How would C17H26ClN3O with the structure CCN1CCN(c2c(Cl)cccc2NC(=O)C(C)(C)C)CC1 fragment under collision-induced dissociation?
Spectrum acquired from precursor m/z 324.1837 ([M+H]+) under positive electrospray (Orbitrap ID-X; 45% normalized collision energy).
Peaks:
m/z, intensidad
57.0698, 100
72.0807, 5
107.0487, 5
135.0800, 8
209.0722, 4
240.1273, 4
249.1060, 3
324.1848, 3
